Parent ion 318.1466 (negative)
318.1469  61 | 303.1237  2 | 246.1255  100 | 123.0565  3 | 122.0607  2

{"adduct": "[M-H]-", "neutral_mass": "319.1532", "formula": "C16H21N3O4", "fragments": "246.1255 C13H16N3O2-", "groups": "amide, methoxy, pyridine, pyrrolidine", "smiles": "COCC(=O)N1C2CCC1C(C(=O)Nc1ccc(OC)nc1)C2", "name": "7-(2-methoxyacetyl)-N-(6-methoxypyridin-3-yl)-7-azabicyclo[2.2.1]heptane-2-carboxamide", "instrument": "Bruker timsTOF Pro 2", "collision_energy": "20 eV", "ccs": "178.1"}
